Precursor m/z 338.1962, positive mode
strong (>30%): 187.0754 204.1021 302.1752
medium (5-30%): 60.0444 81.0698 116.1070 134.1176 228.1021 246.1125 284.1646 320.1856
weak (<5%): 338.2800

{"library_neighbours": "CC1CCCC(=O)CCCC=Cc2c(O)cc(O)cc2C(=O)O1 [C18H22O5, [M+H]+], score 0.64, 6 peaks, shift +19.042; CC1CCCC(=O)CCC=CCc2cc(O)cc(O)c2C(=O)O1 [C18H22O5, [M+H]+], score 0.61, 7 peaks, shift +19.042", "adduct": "[M+H]+", "candidate_formulas": "C18H27NO5 (0.0 ppm), C16H29F2NO2S (+0.6 ppm), C11H27N7O3S (-2.0 ppm), C19H31NS2 (-2.6 ppm), C11H24FN7O4 (+4.6 ppm); 13 CHNOPSFCl formulas within 5 ppm", "formula": "C18H27NO5", "fragments": "320.1856 C18H26NO4+, 302.1752 C18H24NO3+, 204.1021 C12H14NO2+, 187.0754 C12H11O2+, 60.0444 C2H6NO+", "neutral_losses": "H2O (water) to 320.1856; H4O2 (two waters) to 302.1752", "class": "Benzenoids > Benzene and substituted derivatives", "groups": "amide, ketone, alcohol, benzene ring", "smiles": "CC(C)(O)CC(CO)NC(=O)CC(O)CC(=O)Cc1ccccc1", "instrument": "Orbitrap ID-X", "collision_energy": "20% (normalized)"}
